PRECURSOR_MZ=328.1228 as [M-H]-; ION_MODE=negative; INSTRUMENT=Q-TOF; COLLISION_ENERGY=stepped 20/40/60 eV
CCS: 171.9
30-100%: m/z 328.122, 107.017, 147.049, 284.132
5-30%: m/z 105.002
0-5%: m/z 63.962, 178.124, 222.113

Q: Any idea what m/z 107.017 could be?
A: C3H7O2S-
Q: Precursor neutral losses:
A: CO2 (carbon dioxide) to 284.132
Q: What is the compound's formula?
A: C15H23NO5S
Q: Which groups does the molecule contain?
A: carboxylic acid; amide; pyrrolidine
Q: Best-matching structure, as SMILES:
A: CC(C)(C(=O)N1CCC2(C(=O)O)CCCC12)S(=O)(=O)C1CC1
